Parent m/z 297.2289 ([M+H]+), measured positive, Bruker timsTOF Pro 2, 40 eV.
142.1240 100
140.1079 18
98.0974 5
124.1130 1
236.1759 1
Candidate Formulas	C8H28N10S (-1.0 ppm), C15H28N4O2 (+1.3 ppm), C10H29ClN8 (+4.2 ppm), C13H27F3N4 (+9.6 ppm); 6 CHNOPSFCl formulas within 10 ppm
Formula	C15H28N4O2
Rdbe	4
Smiles	CC(C)c1nc(CN(C)CC2CCN(CCO)CC2)no1
